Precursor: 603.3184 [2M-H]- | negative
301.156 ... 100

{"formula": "C17H22N2O3", "instrument": "Bruker timsTOF Pro 2", "collision_energy": "20 eV", "ccs": "249.9"}
